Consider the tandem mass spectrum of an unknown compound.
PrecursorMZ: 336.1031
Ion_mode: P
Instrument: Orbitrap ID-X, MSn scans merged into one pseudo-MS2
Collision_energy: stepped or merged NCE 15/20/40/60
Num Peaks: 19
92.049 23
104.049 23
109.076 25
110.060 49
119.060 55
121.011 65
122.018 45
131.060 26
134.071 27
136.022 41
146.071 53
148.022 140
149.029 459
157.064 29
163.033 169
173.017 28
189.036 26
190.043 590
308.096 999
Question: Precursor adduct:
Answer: [M+H]+
Question: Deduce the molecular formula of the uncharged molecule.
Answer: C16H13N7S
Question: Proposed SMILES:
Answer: Cc1cccnc1Nc1nc(-c2cccc(-n3cnnn3)c2)cs1
